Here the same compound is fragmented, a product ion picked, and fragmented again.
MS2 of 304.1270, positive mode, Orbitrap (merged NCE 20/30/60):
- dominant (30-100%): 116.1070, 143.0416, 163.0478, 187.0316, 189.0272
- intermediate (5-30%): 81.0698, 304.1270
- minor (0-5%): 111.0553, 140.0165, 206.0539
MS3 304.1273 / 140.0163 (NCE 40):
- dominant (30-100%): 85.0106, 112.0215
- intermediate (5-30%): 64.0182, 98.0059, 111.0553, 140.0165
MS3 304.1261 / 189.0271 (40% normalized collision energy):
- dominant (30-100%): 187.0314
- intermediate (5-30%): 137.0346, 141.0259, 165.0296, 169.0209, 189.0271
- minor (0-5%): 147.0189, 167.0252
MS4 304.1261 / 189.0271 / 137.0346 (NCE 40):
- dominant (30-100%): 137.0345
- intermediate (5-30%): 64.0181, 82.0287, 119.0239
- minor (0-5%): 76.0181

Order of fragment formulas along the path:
C13H17F3N3O2+, minus C6H13NO gives C7H4F3N2O+
1. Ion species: [M+H]+
2. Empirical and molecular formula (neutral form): C13H16F3N3O2
3. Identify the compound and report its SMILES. O=C(Nc1ccc(C(F)(F)F)nc1)NC1(CO)CCCC1
4. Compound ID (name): 3-[1-(hydroxymethyl)cyclopentyl]-1-[6-(trifluoromethyl)pyridin-3-yl]urea
